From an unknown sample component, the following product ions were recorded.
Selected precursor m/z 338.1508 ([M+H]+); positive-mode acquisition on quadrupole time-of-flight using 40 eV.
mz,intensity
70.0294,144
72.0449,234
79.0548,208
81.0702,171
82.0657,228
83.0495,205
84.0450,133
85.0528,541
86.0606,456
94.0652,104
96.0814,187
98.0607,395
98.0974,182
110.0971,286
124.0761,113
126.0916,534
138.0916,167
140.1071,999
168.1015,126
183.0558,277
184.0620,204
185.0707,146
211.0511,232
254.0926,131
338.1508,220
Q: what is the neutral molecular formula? C19H19N3O3. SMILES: N#Cc1cn(CC(=O)N2CCOCC2C2CC2)c2ccccc2c1=O.
